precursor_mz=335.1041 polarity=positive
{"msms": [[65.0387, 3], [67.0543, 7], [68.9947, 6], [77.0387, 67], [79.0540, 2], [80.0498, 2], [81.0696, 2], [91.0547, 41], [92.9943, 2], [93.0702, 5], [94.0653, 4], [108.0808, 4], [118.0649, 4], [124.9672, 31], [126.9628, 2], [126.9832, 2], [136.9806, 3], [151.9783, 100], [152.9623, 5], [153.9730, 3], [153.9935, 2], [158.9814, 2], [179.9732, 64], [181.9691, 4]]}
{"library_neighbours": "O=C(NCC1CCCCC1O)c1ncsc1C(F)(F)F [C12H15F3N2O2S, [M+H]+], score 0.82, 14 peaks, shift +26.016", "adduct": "[M+H]+", "neutral_mass": "334.0963", "candidate_formulas": "C14H17F3N2O2S (+1.6 ppm), C19H15ClN4 (-5.1 ppm), C16H18ClF3O2 (+6.2 ppm); 90 CHNOPSFCl formulas within 10 ppm", "formula": "C14H17F3N2O2S", "fragments": "179.9732 C5HF3NOS+, 151.9783 C4HF3NS+, 118.0649 C8H8N+, 93.0702 C7H9+, 91.0547 C7H7+, 77.0387 C6H5+, 68.9947 CF3+, 67.0543 C5H7+", "smiles": "CCOC1CC(NC(=O)c2ncsc2C(F)(F)F)C12CCC2", "instrument": "Bruker timsTOF Pro 2", "collision_energy": "60 eV", "ccs": "168.2"}
